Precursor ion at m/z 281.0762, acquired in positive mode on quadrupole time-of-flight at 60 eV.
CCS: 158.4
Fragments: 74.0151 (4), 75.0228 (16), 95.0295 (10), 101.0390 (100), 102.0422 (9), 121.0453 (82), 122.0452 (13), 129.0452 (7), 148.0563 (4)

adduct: [M+H]+
formula: C13H13FN2O2S
smiles: c1cc(F)ccc1-c1nc(CSC(C)C(N)=O)co1
